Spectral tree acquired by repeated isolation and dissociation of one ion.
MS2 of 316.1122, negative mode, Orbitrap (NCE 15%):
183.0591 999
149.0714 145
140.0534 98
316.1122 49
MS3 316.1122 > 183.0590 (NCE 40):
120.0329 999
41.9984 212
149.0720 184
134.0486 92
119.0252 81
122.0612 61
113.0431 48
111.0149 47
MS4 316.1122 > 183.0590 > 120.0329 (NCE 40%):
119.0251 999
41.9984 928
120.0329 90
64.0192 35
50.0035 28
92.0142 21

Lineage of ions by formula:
C16H18N3O2S- -(C8H7NO)-> C8H11N2OS-
Ionized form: [M-H]-
Q: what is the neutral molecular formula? C16H19N3O2S
Give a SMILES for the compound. CCc1c(C)sc(NC(=O)Nc2ccc(C)cc2)c1C(N)=O
